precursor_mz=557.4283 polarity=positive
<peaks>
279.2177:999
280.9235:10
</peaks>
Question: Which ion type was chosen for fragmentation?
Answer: [2M+H]+
Question: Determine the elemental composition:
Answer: C15H26N4O
Question: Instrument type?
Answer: Bruker timsTOF Pro 2
Question: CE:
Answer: 20 eV
Question: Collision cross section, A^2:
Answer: 246.1
